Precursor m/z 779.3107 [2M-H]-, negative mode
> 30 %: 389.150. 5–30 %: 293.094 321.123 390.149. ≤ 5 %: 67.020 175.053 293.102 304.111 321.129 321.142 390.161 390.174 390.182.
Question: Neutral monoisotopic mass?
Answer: 390.1580
Question: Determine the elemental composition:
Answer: C23H22N2O4
Question: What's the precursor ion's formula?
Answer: C46H43N4O8-
Question: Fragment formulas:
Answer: 389.150 C23H21N2O4-, 321.123 C19H17N2O3-, 293.094 C17H13N2O3-
Question: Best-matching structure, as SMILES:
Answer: Cc1ccc(C(=O)NC2CCOc3c(C)cccc32)cc1NC(=O)c1ccco1
Question: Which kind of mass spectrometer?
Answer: Bruker timsTOF Pro 2
Question: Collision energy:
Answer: stepped 20/40/60 eV
Question: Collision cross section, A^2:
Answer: 262.5
